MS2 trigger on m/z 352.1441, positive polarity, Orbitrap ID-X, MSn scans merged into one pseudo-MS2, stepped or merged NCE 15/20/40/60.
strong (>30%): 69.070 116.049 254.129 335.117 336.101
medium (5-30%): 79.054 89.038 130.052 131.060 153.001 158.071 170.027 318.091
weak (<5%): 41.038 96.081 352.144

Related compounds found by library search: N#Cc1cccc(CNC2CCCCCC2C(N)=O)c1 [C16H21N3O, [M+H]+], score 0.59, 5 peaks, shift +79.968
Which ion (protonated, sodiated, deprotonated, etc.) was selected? [M+NH4]+
Molecular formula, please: C15H18N4O3S
Give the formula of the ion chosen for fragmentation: C15H22N5O3S+
Annotated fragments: 335.117 C15H19N4O3S+, 254.129 C15H16N3O+, 158.071 C9H8N3+, 131.060 C8H7N2+, 69.070 C5H9+
Neutral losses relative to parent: H3N (ammonia from the adduct) to 335.117
Predicted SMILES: C(C#N)(CC)(CC)c1nc(Cc2cccc(S(N)(=O)=O)c2)no1
